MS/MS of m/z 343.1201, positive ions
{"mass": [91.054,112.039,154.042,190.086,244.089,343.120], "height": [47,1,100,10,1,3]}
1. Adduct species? [M+H]+
2. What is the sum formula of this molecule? C19H19ClN2O2
3. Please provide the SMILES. Cc1c(Cl)cccc1N1CC(C(=O)NCc2ccccc2)CC1=O
4. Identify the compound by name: N-benzyl-1-(3-chloro-2-methylphenyl)-5-oxopyrrolidine-3-carboxamide
5. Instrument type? Orbitrap ID-X
6. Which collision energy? NCE 30
